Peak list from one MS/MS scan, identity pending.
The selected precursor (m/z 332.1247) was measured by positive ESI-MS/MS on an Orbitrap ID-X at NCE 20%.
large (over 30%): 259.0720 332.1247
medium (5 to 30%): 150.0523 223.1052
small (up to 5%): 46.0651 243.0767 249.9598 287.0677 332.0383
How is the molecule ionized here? [M+H]+. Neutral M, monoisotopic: 331.1177. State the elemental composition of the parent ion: C11H21F3N3O3S+. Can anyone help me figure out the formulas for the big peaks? 259.0720 C8H14F3N2O2S+; 223.1052 C9H14F3N2O+; 150.0523 C6H7F3N+. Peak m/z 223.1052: C9H14F3N2O+. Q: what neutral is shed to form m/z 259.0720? C3H7NO. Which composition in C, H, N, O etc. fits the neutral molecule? C11H20F3N3O3S. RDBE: 2. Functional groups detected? amide, tertiary amine, sulfonamide, pyrrolidine, trifluoromethyl. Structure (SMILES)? C(F)(F)(F)C1CN(CC(=O)NCC)CC1S(=O)(=O)N(C)C.
